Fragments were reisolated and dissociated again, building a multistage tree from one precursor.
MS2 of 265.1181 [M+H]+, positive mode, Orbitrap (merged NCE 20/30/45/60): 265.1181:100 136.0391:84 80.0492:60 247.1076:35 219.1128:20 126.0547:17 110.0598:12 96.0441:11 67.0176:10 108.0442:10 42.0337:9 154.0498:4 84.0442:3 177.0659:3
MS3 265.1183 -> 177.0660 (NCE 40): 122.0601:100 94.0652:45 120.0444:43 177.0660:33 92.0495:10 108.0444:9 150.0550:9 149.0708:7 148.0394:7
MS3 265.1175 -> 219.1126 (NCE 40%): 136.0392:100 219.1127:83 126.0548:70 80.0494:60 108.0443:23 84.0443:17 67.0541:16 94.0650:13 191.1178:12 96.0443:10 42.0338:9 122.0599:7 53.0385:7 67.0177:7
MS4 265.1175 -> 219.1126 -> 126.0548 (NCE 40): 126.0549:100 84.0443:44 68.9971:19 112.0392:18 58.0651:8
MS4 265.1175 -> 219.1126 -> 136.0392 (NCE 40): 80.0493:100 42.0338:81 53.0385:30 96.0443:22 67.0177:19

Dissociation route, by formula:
C13H17N2O4+ -(C4H8O2)-> C9H9N2O2+
C13H17N2O4+ -(CH2O2)-> C12H15N2O2+ -(C6H7N)-> C6H8NO2+
C13H17N2O4+ -(CH2O2)-> C12H15N2O2+ -(C5H9N)-> C7H6NO2+
Formula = C13H16N2O4
Smiles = Cn1ccc(C(=O)N2CCCC(C(=O)O)C2)cc1=O
